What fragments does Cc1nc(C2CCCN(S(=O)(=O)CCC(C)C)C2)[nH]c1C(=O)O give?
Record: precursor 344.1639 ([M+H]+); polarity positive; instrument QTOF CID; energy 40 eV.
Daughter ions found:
MZ = np.array([132.0692,134.0844,135.0558,163.0873,163.1112,165.1028,175.0875,190.0982,192.1139,194.1296,220.0546,326.1541])
abundance = np.array([0.059,0.181,0.097,0.325,0.462,0.341,0.058,0.213,0.458,0.441,0.078,1.000])
Ion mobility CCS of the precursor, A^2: 182.8
